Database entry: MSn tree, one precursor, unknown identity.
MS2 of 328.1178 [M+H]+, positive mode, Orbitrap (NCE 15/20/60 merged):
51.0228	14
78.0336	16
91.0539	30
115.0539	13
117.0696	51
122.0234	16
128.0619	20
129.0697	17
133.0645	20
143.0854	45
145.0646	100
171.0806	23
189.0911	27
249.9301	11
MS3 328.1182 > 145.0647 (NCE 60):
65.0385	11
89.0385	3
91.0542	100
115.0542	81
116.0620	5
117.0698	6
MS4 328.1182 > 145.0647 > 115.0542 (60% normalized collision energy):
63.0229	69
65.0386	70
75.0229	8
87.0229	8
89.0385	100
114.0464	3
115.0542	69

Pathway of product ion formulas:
C18H18NO5+ -(C8H9NO4)-> C10H9O+ -(CH2O)-> C9H7+
FORMULA: C18H17NO5
CLASS: Nitrobenzenes
SMILES: O=C1OC(COc2ccccc2[N+](=O)[O-])CC1Cc1ccccc1
NAME: 3BDO
